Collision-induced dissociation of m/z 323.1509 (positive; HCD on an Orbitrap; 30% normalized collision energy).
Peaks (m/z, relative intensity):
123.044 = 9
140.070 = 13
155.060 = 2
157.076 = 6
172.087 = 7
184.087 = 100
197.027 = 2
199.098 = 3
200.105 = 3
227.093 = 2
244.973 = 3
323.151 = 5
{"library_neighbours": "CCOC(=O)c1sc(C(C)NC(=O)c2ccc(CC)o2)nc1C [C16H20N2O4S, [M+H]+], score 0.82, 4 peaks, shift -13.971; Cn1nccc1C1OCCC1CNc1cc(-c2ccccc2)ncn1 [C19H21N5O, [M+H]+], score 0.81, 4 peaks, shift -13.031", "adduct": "[M+H]+", "candidate_formulas": "C15H27FO2S2 (-0.1 ppm), C11H18N10S (-0.1 ppm), C12H24Cl2N6 (-1.0 ppm), C18H18N4O2 (+2.0 ppm), C17H23ClN2O2 (-3.7 ppm); 21 CHNOPSFCl formulas within 5 ppm", "formula": "C18H18N4O2", "precursor_ion": "C18H19N4O2+", "fragments": "184.087 C11H10N3+; 172.087 C10H10N3+; 157.076 C10H9N2+; 140.070 C7H10NO2+; 123.044 C7H7O2+", "smiles": "Cc1cc(C(=O)N2CCc3[nH]cnc3C2c2cccnc2)oc1C"}
